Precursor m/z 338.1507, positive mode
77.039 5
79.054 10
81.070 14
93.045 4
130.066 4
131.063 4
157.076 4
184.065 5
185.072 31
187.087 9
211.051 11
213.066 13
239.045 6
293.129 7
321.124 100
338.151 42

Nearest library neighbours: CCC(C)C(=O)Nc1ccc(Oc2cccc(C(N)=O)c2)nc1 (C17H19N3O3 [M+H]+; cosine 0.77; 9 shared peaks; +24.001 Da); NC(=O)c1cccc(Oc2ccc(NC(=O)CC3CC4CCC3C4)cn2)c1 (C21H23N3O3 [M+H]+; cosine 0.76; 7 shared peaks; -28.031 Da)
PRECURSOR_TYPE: [M+H]+
If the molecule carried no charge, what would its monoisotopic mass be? 337.1426
Molecular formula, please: C19H19N3O3
Which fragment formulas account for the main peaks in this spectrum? 321.124 C19H17N2O3+; 213.066 C12H9N2O2+; 211.051 C12H7N2O2+; 185.072 C11H9N2O+; 81.070 C6H9+
Structure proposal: NC(=O)c1cccc(Oc2ccc(NC(=O)C3CC3C3CC3)cn2)c1
Instrument: Bruker timsTOF Pro 2
Collision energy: stepped 20/40/60 eV
CCS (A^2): 194.8
